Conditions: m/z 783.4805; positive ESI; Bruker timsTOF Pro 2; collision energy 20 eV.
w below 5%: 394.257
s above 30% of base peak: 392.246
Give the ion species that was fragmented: [2M+H]+
Suggest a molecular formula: C23H29N5O
Fragment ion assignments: 392.246 C23H30N5O+
